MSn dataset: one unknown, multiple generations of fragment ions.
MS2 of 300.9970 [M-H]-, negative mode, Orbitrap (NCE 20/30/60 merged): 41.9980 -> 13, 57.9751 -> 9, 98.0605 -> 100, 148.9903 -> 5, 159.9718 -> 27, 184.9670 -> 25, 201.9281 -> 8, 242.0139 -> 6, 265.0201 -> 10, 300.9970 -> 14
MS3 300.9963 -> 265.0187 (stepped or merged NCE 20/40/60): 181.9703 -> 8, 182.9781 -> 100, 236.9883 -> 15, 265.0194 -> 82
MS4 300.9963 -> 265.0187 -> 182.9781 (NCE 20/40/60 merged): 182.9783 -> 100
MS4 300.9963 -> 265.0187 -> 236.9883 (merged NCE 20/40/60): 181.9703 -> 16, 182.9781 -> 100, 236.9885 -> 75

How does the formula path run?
C12H11Cl2N2OS- -(ClH)-> C12H10ClN2OS- -(C5H6O)-> C7H4ClN2S-
C12H11Cl2N2OS- -(ClH)-> C12H10ClN2OS- -(C2H4)-> C10H6ClN2OS-
{"formula": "C12H12Cl2N2OS", "smiles": "O=C(NC(=S)Nc1ccc(Cl)cc1Cl)C1CCC1"}
